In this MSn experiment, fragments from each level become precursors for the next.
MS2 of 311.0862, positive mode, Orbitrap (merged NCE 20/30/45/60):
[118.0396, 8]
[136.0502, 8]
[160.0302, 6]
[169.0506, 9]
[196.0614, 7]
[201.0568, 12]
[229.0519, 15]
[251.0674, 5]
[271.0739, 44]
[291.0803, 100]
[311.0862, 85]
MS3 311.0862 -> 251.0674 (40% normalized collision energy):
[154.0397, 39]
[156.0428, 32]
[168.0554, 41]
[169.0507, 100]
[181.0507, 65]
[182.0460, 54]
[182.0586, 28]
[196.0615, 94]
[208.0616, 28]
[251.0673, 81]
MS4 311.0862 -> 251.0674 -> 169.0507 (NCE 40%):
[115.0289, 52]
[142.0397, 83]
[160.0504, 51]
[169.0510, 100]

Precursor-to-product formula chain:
C12H10F3N6O+ -(F3H3)-> C12H7N6O+
{"adduct": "[M+H]+", "formula": "C12H9F3N6O", "smiles": "Cn1cc(NC(=O)c2ccc3nncn3c2)c(C(F)(F)F)n1"}
